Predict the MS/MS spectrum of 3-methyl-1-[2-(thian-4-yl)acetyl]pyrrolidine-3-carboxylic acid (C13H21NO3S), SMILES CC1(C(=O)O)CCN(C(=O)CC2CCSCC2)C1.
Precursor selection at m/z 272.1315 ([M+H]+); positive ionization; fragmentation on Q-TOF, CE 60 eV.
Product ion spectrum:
65.0392 20 C5H5+
67.0547 7 C5H7+
68.0497 4 C4H6N+
69.0573 3 C4H7N+
69.0699 2 C5H9+
73.0112 5 C3H5S+
77.0384 3 C6H5+
79.0545 19 C6H7+
81.0702 33 C6H9+
82.0651 10 C5H8N+
84.0809 70 C5H10N+
87.0266 9 C4H7S+
91.0548 4 C7H7+
97.0119 2 C5H5S+
99.0267 100 C5H7S+
101.0227 6
101.0427 3 C5H9S+
112.0762 6 C6H10NO+
115.0581 81 C6H11S+
117.0540 4
